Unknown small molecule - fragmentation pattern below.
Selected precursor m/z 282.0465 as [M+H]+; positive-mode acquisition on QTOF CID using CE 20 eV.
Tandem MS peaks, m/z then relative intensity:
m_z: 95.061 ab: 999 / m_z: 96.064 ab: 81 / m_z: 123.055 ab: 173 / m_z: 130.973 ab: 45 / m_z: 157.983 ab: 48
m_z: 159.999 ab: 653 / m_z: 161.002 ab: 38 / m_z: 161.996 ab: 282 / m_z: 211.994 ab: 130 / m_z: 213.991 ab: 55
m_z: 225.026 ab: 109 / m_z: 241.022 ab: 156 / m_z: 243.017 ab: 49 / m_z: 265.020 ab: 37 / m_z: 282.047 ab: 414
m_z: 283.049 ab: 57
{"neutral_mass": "281.0390", "precursor_ion": "C12H13ClN3OS+", "fragments": "159.999 C6H7ClNS+, 157.983 C6H5ClNS+, 130.973 C5H4ClS+, 123.055 C6H7N2O+, 95.061 C5H7N2+", "formula": "C12H12ClN3OS", "rdbe": "8", "groups": "amide; thiophene; aryl chloride", "smiles": "Cc1cnc(C(=O)N(C)Cc2ccc(Cl)s2)cn1"}
